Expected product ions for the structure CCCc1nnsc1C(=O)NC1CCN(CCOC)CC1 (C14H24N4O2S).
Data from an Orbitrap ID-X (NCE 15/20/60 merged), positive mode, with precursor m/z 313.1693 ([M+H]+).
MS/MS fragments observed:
55.0540; 17
56.0492; 9
58.0648; 7
59.0488; 21
65.0382; 7
84.0804; 14
88.0754; 11
98.0961; 10
99.0259; 7
110.0961; 10
140.1068; 8
142.1225; 100
159.1491; 12
185.1284; 7
285.1633; 69
313.1691; 19
